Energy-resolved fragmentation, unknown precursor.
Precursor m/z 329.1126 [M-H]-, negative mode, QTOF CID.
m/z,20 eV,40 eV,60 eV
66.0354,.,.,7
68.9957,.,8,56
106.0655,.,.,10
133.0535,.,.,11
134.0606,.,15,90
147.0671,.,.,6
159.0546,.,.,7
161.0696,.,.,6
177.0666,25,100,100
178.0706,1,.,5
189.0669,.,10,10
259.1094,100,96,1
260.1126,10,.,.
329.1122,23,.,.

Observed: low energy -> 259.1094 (C14H15N2O3-) base peak; high energy -> 177.0666 (C9H9N2O2-) base peak.
Assign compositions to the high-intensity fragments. 259.1094 C14H15N2O3-; 189.0669 C10H9N2O2-; 177.0666 C9H9N2O2-; 134.0606 C8H8NO-; 133.0535 C8H7NO-; 68.9957 CF3-. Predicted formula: C15H17F3N2O3. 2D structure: O=C(c1cc(C2CC2)[nH]c(=O)c1)N1CCC(O)(C(F)(F)F)CC1.
